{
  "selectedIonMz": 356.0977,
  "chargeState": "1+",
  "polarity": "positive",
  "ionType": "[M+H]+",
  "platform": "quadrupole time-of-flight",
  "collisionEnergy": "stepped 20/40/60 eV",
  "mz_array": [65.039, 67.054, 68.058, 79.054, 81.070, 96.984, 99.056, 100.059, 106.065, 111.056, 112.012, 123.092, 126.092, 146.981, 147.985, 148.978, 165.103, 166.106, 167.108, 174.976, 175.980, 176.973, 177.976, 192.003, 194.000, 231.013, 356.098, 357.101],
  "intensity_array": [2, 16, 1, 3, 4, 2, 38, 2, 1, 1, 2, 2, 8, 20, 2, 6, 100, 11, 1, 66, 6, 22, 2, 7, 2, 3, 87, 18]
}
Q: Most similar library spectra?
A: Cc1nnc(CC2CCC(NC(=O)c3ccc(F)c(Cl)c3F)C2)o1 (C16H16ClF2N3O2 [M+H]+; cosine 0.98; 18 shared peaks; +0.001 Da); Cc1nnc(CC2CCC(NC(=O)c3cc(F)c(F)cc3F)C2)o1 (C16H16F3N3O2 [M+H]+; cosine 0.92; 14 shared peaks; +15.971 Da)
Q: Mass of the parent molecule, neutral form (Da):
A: 355.0899
Q: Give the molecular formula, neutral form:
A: C16H16ClF2N3O2
Q: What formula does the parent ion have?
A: C16H17ClF2N3O2+
Q: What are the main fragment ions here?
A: 174.976 C7H2ClF2O+, 146.981 C6H2ClF2+, 99.056 C4H7N2O+
Q: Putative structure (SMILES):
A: Cc1nnc(CC2CCC(NC(=O)c3cc(F)c(Cl)cc3F)C2)o1
